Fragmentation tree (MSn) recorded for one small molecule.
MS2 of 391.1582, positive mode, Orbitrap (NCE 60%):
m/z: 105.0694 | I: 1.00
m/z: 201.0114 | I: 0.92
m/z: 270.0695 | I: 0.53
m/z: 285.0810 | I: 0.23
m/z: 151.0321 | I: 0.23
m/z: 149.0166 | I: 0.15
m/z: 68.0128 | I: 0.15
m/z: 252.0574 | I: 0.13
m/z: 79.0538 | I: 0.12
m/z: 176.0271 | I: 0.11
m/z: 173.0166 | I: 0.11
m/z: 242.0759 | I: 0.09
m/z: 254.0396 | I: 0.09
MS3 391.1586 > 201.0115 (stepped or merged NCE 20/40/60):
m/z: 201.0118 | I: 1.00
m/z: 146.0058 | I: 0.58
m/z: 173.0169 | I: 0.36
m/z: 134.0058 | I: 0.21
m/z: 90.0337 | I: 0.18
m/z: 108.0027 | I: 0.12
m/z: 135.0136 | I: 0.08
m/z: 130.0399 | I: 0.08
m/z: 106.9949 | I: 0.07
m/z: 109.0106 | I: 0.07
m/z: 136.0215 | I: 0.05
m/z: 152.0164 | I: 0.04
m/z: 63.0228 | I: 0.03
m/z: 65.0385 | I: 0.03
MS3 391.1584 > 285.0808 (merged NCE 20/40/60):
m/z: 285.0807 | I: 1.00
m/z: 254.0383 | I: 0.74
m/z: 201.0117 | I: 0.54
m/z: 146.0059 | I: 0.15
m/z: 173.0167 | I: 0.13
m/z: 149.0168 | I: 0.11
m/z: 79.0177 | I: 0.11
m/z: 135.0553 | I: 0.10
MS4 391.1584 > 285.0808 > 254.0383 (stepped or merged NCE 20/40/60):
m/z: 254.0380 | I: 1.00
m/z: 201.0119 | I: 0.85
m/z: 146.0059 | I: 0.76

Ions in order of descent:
C22H23N4OS+ -(C12H18N2)-> C10H5N2OS+
C22H23N4OS+ -(C8H10)-> C14H13N4OS+ -(CH5N)-> C13H8N3OS+
1. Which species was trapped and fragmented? [M+H]+
2. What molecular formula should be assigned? C22H22N4OS
3. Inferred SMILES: CCCc1[nH]n(-c2nc3ccccc3s2)c(=O)c1C=NCCc1ccccc1
